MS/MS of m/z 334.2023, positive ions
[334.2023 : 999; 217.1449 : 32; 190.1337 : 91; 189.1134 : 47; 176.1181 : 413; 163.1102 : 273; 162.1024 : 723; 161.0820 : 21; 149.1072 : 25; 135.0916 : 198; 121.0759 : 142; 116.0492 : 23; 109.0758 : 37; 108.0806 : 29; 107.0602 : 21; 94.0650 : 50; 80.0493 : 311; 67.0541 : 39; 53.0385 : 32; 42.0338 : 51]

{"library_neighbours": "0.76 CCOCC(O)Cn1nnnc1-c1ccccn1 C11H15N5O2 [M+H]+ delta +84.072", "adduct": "[M+H]+", "candidate_formulas": "C20H23N5 (-1.0 ppm), C19H27NO4 (+3.0 ppm), C9H25F2N7O4 (+4.2 ppm), C17H24FN5O (-4.4 ppm); 9 CHNOPSFCl formulas within 5 ppm", "formula": "C20H23N5", "fragments": "176.1181 C10H14N3+; 162.1024 C9H12N3+; 80.0493 C5H6N+", "smiles": "C1CN(c2nc(C)nc3c2CCC3)CCN1Cc1ccc(C#N)cc1", "instrument": "Orbitrap ID-X, MSn scans merged into one pseudo-MS2", "collision_energy": "merged NCE 20/40/60"}
